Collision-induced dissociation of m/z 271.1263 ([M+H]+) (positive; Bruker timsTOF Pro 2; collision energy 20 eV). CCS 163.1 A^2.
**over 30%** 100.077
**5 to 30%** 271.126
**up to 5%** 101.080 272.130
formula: C13H16F2N2O2
precursor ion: C13H17F2N2O2+
smiles: c1cc(NC(=O)CCN2CCOCC2)cc(F)c1F
